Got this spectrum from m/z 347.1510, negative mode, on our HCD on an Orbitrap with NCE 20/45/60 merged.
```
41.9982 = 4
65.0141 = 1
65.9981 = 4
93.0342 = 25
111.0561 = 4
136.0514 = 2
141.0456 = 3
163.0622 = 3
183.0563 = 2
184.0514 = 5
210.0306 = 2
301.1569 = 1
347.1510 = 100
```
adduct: [M-H]-
formula: C20H20N4O2
precursor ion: C20H19N4O2-
name: N,N-dimethyl-5-[(4-methylbenzoyl)amino]-1-phenyl-1H-pyrazole-4-carboxamide
smiles: Cc1ccc(C(=O)Nc2c(C(=O)N(C)C)cnn2-c2ccccc2)cc1
